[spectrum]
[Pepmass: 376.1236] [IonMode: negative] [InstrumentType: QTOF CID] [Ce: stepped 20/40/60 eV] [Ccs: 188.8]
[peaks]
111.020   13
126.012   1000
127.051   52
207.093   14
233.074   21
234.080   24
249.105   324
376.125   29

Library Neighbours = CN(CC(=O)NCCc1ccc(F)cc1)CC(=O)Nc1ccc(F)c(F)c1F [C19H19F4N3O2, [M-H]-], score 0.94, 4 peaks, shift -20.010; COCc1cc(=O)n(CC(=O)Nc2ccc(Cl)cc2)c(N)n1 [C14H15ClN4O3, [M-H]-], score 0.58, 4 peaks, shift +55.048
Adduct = [M-H]-
Formula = C19H21ClFN3O2
Fragments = 249.105 C13H14FN2O2-; 127.051 C5H7N2O2-; 126.012 C6H5ClN-
Smiles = CN(CC(=O)NCCc1ccc(F)cc1)CC(=O)Nc1ccc(Cl)cc1
